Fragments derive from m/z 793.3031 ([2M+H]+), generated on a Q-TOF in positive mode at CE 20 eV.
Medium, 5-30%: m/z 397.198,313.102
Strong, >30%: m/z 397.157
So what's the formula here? C19H22F2N2O5. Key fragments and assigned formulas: 397.157 C19H23F2N2O5+.
